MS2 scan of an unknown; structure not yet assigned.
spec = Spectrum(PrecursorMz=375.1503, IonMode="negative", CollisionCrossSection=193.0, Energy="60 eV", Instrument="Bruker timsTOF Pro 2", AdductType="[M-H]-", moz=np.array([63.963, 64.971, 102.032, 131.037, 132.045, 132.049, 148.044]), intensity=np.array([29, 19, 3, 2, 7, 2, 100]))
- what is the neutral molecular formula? C18H24N4O3S
- Putative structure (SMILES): N(CCc1ccnn1C)C(=O)c1cccc(S(=O)(=O)N2CCCCC2)c1
- Can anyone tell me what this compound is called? N-[2-(1-methyl-1H-pyrazol-5-yl)ethyl]-3-(piperidine-1-sulfonyl)benzamide
